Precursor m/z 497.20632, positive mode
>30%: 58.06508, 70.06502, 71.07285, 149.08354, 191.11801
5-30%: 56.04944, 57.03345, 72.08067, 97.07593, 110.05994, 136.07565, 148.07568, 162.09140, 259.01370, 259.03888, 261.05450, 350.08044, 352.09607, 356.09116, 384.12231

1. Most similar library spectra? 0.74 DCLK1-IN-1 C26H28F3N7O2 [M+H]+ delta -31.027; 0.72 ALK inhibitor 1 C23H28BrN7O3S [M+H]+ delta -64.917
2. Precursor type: [M+H]+
3. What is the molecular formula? C25H29ClN6O3
4. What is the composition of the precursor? C25H30ClN6O3+
5. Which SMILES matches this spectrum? CCC(=O)Nc1cccc(Oc2nc(Nc3ccc(N4CCN(C)CC4)cc3OC)ncc2Cl)c1
6. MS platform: Orbitrap ID-X
7. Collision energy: NCE 60%
